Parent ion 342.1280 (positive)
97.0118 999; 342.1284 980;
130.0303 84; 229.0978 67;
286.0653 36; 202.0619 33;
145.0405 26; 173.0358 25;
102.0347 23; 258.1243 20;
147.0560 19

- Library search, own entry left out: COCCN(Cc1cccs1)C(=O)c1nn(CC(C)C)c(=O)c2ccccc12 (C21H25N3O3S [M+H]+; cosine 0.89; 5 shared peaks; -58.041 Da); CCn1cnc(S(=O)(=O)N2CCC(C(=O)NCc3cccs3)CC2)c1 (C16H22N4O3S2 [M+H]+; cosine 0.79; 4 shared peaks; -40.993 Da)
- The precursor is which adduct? [M+H]+
- So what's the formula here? C18H19N3O2S
- What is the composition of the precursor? C18H20N3O2S+
- Structure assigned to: 3-butyl-4-oxo-N-[(thiophen-2-yl)methyl]-3,4-dihydrophthalazine-1-carboxamide
- Give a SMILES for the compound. CCCCn1nc(C(=O)NCc2cccs2)c2ccccc2c1=O
- Which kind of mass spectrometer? Bruker timsTOF Pro 2
- Collision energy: stepped 20/40/60 eV
- Collision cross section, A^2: 265.0
